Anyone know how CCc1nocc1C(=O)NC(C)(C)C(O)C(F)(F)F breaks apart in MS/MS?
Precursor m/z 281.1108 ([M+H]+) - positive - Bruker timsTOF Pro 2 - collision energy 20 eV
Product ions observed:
strong [> 30 %]: 96.008 [C4H2NO2+] 124.040 [C6H6NO2+] 141.066 [C6H9N2O2+] 281.111 [C11H16F3N2O3+]
medium [5–30 %]: 68.014 [C3H2NO+] 264.084 [C11H13F3NO3+]
weak [≤ 5 %]: 140.068 [C5H9F3N+] 158.079 [C5H11F3NO+] 244.078 [C11H12F2NO3+]
